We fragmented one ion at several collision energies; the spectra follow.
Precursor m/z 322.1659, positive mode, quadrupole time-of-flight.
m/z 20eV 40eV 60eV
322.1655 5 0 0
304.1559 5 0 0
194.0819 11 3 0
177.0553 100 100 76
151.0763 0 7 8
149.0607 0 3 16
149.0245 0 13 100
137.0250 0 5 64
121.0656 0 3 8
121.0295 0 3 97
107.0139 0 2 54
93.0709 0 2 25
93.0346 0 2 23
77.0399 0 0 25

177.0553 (C10H9O3+) rules the low-energy spectrum, and 149.0245 (C8H5O3+) rules the high-energy one.
Give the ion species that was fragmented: [M+H]+
Fragmentation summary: 194.0819 C10H12NO3+, 177.0553 C10H9O3+, 149.0607 C9H9O2+, 149.0245 C8H5O3+, 137.0250 C7H5O3+, 121.0295 C7H5O2+, 107.0139 C6H3O2+, 93.0709 C7H9+
Elemental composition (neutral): C17H23NO5
Canonical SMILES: c1cc2c(cc1C(=O)NC(C)(CC(=O)O)C(C)C)OCCCO2
